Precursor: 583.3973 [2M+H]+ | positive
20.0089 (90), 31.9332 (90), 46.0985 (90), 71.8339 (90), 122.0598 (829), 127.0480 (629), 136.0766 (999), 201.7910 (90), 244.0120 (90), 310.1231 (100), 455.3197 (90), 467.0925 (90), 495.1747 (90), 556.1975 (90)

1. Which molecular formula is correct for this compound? C16H25N3O2
2. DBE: 6
3. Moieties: amide; lactam; piperazine
4. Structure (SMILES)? C(C)(C)CC1C(=O)NCCN1C(=O)c1cc[nH]c1C(C)C
5. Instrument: Bruker timsTOF Pro 2
6. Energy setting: 60 eV
7. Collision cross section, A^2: 229.9
